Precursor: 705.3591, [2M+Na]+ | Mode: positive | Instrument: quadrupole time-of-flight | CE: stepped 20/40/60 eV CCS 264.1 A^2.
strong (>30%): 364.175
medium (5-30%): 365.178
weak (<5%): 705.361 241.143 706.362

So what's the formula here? C18H23N5O2
Give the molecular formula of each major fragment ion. 364.175 C18H23N5NaO2+
